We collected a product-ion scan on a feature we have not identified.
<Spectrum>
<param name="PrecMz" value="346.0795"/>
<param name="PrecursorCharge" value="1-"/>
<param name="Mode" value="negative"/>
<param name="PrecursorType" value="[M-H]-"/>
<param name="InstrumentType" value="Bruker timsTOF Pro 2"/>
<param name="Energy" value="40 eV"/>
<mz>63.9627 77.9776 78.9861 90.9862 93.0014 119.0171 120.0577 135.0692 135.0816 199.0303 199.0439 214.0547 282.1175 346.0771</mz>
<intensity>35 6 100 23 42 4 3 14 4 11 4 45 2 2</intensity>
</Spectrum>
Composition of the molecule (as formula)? C14H21NO5S2
Translate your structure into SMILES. COc1cc(C)c(S(=O)(=O)NC2CCCS(=O)(=O)C2)c(C)c1
